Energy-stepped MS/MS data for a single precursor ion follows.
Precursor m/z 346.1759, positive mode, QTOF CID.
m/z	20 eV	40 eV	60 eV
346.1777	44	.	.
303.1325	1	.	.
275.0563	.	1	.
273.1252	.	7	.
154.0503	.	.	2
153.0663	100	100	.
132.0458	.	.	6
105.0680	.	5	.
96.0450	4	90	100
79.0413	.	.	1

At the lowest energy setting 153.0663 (C7H9N2O2+) is the base peak; at the highest, 96.0450 (C5H6NO+) is.
PRECURSOR_TYPE: [M+H]+
Q: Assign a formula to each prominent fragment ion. 153.0663 C7H9N2O2+; 96.0450 C5H6NO+
What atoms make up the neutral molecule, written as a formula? C18H23N3O4
Predicted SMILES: COc1cccc(C2CN(Cc3cn(C)c(=O)n(C)c3=O)CCO2)c1
